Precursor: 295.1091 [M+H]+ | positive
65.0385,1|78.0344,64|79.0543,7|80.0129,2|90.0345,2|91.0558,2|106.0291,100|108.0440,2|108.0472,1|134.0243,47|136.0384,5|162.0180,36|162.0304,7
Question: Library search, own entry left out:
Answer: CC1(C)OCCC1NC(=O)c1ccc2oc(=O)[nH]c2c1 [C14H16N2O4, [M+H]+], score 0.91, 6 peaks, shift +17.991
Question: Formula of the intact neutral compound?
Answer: C14H15FN2O4
Question: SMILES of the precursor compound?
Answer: O=C(NC1(CF)CCOCC1)c1ccc2oc(=O)[nH]c2c1
Question: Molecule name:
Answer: N-[4-(fluoromethyl)oxan-4-yl]-2-oxo-2,3-dihydro-1,3-benzoxazole-5-carboxamide
Question: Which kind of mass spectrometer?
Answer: Bruker timsTOF Pro 2
Question: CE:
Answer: 60 eV
Question: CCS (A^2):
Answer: 166.8
